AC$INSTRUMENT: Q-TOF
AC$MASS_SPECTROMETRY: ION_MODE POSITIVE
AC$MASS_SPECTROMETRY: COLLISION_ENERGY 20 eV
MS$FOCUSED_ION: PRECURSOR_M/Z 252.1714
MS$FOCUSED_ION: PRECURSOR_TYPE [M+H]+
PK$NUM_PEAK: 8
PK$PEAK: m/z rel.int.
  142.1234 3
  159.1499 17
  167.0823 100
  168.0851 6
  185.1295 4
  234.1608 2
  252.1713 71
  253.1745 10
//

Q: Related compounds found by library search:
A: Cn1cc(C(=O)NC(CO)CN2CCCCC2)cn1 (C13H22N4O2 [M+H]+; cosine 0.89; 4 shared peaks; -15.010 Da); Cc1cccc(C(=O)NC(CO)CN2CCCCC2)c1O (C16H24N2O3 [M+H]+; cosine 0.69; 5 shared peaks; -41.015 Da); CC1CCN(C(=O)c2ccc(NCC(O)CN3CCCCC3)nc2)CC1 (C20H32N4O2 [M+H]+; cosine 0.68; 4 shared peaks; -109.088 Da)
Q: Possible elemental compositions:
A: C10H22FN3O3 (-1.6 ppm), C13H21N3O2 (+3.0 ppm), C11H26NO3P (-3.6 ppm), C12H26ClNO2 (-4.3 ppm), C8H22ClN7 (+6.4 ppm)
Q: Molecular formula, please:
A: C13H21N3O2
Q: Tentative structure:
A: O=C(NC(CO)CN1CCCCC1)c1ccc[nH]1
